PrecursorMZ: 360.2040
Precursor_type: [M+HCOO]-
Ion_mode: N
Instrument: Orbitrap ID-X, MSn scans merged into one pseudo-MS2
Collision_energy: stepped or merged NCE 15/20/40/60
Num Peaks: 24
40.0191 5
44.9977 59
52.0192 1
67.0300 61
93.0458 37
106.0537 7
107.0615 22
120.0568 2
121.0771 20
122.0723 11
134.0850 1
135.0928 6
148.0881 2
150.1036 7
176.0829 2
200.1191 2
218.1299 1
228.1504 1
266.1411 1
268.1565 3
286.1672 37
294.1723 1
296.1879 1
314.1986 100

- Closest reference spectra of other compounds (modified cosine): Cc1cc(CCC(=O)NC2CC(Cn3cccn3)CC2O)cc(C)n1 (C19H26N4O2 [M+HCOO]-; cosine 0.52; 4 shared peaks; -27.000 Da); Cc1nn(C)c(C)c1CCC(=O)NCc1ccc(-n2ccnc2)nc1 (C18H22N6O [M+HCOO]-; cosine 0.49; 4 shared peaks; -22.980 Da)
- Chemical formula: C17H25N5O
- Main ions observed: 314.1986 C17H24N5O-, 286.1672 C15H20N5O-, 122.0723 C6H8N3-, 121.0771 C7H9N2-, 107.0615 C6H7N2-, 106.0537 C6H6N2-, 93.0458 C5H5N2-, 67.0300 C3H3N2-
- Which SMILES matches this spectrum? OC1CC(Cn2cccn2)CC1NCc1cc(C2CCC2)[nH]n1
